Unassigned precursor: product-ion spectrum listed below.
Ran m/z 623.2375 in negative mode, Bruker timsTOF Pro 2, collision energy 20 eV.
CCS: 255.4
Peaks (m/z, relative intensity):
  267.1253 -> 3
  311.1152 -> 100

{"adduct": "[2M-H]-", "precursor_ion": "C32H31N8O6-", "fragments": "311.1152 C16H15N4O3-", "formula": "C16H16N4O3", "smiles": "O=C(O)C1(C(=O)Nc2cccc(-c3nc(C4CC4)n[nH]3)c2)CC1", "name": "1-{[3-(3-cyclopropyl-1H-1,2,4-triazol-5-yl)phenyl]carbamoyl}cyclopropane-1-carboxylic acid"}
